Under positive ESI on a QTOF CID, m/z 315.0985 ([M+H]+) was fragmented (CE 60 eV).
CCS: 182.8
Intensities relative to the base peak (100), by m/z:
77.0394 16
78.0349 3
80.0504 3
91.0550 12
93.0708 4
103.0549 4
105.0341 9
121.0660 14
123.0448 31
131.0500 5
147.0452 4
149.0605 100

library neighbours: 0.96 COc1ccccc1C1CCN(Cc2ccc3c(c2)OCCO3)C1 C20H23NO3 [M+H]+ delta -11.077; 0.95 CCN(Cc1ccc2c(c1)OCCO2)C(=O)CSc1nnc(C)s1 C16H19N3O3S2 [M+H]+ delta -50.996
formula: C16H14N2O5
precursor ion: C16H15N2O5+
fragments: 149.0605 C9H9O2+; 123.0448 C7H7O2+; 121.0660 C8H9O+; 91.0550 C7H7+; 77.0394 C6H5+
groups: carboxylic acid; amide; benzene ring; pyridine
smiles: c12cc(CNC(=O)c3ccc(C(=O)O)nc3)ccc1OCCO2
